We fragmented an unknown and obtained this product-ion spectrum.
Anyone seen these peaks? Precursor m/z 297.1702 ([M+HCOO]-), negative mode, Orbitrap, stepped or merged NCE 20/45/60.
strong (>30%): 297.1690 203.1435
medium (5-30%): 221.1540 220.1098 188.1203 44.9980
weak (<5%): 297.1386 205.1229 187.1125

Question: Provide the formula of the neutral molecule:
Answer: C15H24O3
Question: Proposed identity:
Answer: 2alpha,11-dihydroxy-6-oxodrim-7-ene
Question: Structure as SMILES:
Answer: CC1=CC(=O)C2C(C)(C)CC(O)CC2(C)C1CO
